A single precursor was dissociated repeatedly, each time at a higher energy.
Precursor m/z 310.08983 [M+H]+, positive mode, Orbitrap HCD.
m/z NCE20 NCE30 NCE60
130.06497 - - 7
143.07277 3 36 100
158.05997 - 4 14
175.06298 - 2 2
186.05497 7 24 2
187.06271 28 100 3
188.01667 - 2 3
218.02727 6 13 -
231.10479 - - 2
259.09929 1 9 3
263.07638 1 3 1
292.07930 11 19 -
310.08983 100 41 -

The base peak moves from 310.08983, C18H16NO2S+, at the lowest energy to 143.07277, C10H9N+, at the highest.
What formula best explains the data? C18H15NO2S
Translate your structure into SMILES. Cc1ccc(SCc2nc3ccccc3cc2C(=O)O)cc1
